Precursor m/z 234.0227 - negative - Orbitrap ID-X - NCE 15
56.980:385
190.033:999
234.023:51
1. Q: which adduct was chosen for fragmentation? [M-H]-
2. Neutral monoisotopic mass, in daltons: 235.0303
3. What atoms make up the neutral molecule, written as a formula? C11H9NO3S
4. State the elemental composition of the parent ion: C11H8NO3S-
5. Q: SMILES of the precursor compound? COc1ccc(-c2ncc(C(=O)O)s2)cc1
